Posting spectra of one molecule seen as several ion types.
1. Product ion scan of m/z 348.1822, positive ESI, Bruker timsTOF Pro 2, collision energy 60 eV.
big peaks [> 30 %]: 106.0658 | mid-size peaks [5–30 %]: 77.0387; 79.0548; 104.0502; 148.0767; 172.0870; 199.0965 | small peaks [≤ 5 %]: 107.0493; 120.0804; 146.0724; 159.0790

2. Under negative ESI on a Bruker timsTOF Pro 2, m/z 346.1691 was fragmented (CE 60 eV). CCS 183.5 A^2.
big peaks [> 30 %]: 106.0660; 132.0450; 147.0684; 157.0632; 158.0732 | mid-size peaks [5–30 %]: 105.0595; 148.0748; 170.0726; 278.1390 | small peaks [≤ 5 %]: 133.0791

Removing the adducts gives 347.1749 from 348.1822 as [M+H]+; 347.1764 from 346.1691 as [M-H]-.
Candidate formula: C20H21N5O. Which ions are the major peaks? from the [M+H]+ precursor, 172.0870 C10H10N3+; 148.0767 C9H10NO+; 106.0658 C7H8N+; 104.0502 C7H6N+; 77.0387 C6H5+. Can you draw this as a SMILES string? CC(=O)Nc1cccc(CN2CCn3c(nnc3-c3ccccc3)C2)c1.
